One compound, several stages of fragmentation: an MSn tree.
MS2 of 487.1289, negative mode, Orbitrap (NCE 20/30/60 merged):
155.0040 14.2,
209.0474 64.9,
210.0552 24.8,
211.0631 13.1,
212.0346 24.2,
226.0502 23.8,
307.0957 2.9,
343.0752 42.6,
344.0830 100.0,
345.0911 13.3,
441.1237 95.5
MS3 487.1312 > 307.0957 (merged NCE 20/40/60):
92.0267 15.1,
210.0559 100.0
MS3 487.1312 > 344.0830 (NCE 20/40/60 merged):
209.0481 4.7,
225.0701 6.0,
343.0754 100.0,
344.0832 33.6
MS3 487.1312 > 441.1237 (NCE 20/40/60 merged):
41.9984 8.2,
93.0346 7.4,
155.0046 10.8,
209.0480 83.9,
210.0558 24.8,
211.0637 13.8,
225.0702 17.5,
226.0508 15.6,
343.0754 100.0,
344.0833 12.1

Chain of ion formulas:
C22H23N4O7S- -(CH2O2)-> C21H21N4O5S-
So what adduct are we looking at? [M+HCOO]-
What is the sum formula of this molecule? C21H22N4O5S
Translate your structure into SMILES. Cc1nc(COc2ccc(C(=O)Nc3ccc(S(=O)(=O)N(C)C4CC4)cc3)cc2)no1
